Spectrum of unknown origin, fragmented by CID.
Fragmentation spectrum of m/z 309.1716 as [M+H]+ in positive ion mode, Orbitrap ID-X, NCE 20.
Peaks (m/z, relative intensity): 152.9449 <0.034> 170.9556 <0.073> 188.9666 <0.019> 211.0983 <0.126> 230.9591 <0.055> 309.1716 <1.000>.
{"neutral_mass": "308.1637", "precursor_ion": "C18H21N4O+", "fragments": "211.0983 C12H11N4+", "formula": "C18H20N4O", "rdbe": "11", "class": "Pyrrolopyrimidines / Pyrrolo2,3-dpyrimidines", "groups": "alcohol; benzene ring; pyrimidine", "smiles": "OC1CCC(Nc2nc(-c3ccccc3)nc3[nH]ccc23)CC1", "name": "Derenofylline"}
